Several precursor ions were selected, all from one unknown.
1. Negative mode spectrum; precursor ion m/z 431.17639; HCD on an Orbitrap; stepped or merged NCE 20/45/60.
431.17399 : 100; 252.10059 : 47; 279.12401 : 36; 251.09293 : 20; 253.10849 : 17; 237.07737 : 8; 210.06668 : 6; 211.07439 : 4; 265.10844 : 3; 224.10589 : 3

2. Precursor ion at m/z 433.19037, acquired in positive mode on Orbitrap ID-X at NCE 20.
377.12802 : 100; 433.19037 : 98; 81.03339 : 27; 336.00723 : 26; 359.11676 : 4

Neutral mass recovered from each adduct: 432.1837 from 431.17639 as [M-H]-, 432.1831 from 433.19037 as [M+H]+.
FORMULA: C21H28N4O4S
FRAGMENTS: from the [M+H]+ precursor, 377.12802 C17H21N4O4S+, 359.11676 C17H19N4O3S+
SMILES: COCCOc1cc2nccc(Nc3n[nH]c(C)c3C)c2cc1S(=O)(=O)C(C)(C)C
NAME: RIP2 kinase inhibitor 2
